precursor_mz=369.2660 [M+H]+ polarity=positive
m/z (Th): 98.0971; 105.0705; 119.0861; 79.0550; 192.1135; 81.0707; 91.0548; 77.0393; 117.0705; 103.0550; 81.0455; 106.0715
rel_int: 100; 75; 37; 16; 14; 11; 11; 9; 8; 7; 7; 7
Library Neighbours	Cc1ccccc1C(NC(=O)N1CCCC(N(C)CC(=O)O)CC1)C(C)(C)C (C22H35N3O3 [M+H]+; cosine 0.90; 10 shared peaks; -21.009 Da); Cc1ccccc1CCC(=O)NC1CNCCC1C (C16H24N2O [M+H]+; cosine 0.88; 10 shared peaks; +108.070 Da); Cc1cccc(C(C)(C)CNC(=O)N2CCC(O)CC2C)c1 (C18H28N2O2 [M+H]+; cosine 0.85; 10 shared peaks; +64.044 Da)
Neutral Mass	368.2576
Candidate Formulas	C22H32N4O (+3.0 ppm), C11H32N10O4 (-5.6 ppm), C14H31F3N8 (-9.9 ppm); 23 CHNOPSFCl formulas within 10 ppm
Formula	C22H32N4O
Precursor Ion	C22H33N4O+
Fragments	105.0705 C8H9+, 98.0971 C6H12N+, 79.0550 C6H7+
Smiles	c1cnn(CC2CCN(C(=O)NC(c3cccc(C)c3)C(C)(C)C)CC2)c1
Name	N-[2,2-dimethyl-1-(3-methylphenyl)propyl]-4-[(1H-pyrazol-1-yl)methyl]piperidine-1-carboxamide
Instrument	Bruker timsTOF Pro 2
Collision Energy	60 eV
Ccs	187.9
